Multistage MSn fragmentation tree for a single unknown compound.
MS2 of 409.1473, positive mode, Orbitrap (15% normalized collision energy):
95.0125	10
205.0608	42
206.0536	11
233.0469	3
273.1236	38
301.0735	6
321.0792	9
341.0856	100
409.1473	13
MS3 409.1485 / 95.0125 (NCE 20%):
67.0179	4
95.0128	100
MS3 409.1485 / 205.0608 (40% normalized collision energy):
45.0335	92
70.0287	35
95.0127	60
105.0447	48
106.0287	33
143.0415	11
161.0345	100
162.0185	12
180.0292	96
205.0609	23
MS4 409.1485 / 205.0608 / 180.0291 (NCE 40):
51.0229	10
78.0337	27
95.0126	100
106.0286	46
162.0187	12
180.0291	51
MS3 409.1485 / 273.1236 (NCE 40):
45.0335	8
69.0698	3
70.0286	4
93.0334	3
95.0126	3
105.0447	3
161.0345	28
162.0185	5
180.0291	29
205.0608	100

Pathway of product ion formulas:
C19H20F3N4O3+, minus C9H11F3N2 gives C10H9N2O3+
C19H20F3N4O3+, minus C4H3F3N2 gives C15H17N2O3+
ADDUCT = [M+H]+
FORMULA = C19H19F3N4O3
SMILES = O=C(c1cc(-c2ccco2)on1)N(CCn1ccc(C(F)(F)F)n1)C1CCCC1
